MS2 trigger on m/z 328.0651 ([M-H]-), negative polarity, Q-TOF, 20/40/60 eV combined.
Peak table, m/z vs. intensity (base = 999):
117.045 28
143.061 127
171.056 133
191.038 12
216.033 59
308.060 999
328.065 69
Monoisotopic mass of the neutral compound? 329.0731
What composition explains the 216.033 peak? C11H7ClN3-
What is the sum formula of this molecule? C17H13ClFN3O
What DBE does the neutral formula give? 12
Detected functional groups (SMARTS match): amide, benzene ring, pyrazole, aryl fluoride, aryl chloride
Candidate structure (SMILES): Cc1c(C(=O)Nc2ccccc2F)n[nH]c1-c1ccc(Cl)cc1
